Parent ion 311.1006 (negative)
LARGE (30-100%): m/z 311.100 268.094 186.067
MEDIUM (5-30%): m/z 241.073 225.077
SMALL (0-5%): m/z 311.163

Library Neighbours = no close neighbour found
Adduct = [M-H]-
Formula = C13H12N8O2
Groups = amide, benzene ring, pyrazole
Smiles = c1cccc(-n2nc(C(=O)NCc3nnn[nH]3)cc2C(N)=O)c1
Name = 1-phenyl-N3-[(1H-1,2,3,4-tetrazol-5-yl)methyl]-1H-pyrazole-3,5-dicarboxamide
Instrument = Bruker timsTOF Pro 2
Collision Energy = 20 eV
Ccs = 194.2
